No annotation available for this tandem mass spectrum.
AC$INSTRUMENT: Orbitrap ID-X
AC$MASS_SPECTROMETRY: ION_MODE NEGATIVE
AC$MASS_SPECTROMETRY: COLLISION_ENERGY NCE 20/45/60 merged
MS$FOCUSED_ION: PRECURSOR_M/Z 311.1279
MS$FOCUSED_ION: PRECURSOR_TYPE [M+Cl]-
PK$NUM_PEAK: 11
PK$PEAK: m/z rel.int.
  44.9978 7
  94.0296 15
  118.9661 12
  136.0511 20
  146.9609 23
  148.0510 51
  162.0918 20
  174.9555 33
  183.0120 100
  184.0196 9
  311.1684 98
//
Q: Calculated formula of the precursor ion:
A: C14H20ClN4O2-
Q: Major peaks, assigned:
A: 148.0510 C7H6N3O-, 136.0511 C6H6N3O-, 94.0296 C5H4NO-
Q: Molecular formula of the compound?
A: C14H20N4O2
Q: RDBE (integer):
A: 7
Q: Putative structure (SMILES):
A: O=C(Nc1cnn(CC2CC2)c1)N1CC(O)C2(CC2)C1
Q: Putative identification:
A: N-[1-(cyclopropylmethyl)-1H-pyrazol-4-yl]-7-hydroxy-5-azaspiro[2.4]heptane-5-carboxamide
